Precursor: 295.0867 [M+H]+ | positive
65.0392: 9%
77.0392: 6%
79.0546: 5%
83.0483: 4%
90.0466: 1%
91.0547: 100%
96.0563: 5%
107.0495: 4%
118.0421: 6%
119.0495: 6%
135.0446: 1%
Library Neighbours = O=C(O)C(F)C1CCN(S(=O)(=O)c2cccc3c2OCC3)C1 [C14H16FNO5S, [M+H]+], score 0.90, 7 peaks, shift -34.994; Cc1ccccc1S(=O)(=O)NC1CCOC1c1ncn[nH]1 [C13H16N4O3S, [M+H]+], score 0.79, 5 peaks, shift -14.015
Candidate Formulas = C12H14N4O3S (+2.6 ppm), C11H17Cl2FN4 (-6.8 ppm), C12H17ClF2N2S (+8.6 ppm), C16H16ClFO2 (-9.7 ppm), C11H19Cl2F3O (+9.9 ppm); 48 CHNOPSFCl formulas within 10 ppm
Formula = C12H14N4O3S
Groups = sulfonamide, benzene ring
Smiles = O=S(=O)(NCCc1ncn[nH]1)c1cccc2c1OCC2
Instrument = Bruker timsTOF Pro 2
Collision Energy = 60 eV
Ccs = 167.6
